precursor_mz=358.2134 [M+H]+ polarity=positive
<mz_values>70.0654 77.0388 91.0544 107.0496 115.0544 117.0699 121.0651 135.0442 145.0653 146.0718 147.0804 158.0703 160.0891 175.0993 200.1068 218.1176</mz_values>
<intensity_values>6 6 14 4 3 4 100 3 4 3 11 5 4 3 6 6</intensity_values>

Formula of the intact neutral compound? C20H27N3O3
Any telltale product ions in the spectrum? 121.0651 = methoxybenzyl; 107.0496 = hydroxybenzyl; 91.0544 = benzyl/tropylium; 77.0388 = phenyl
Write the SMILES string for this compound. COc1ccc(CC2CCCN2C(=O)NC2CCN(C3CC3)C2=O)cc1
State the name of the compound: N-(1-cyclopropyl-2-oxopyrrolidin-3-yl)-2-[(4-methoxyphenyl)methyl]pyrrolidine-1-carboxamide
Instrument: Bruker timsTOF Pro 2
Energy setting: 60 eV
CCS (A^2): 182.1
